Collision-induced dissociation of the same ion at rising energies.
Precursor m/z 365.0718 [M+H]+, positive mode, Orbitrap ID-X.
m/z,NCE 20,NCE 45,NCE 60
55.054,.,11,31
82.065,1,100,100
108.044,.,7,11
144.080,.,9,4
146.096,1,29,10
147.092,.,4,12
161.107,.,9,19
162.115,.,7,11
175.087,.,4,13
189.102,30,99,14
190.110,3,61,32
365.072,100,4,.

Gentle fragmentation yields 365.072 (C17H18ClN2O3S+) as the main ion, while stronger fragmentation makes 82.065 (C5H8N+) the main ion.
Interpreted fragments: 190.110 C11H14N2O+; 189.102 C11H13N2O+; 175.087 C10H11N2O+; 162.115 C10H14N2+; 161.107 C10H13N2+; 147.092 C9H11N2+; 146.096 C10H12N+; 82.065 C5H8N+
Determine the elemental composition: C17H17ClN2O3S
Canonical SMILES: O=C1CCCCN1c1ccc(NS(=O)(=O)c2ccccc2Cl)cc1
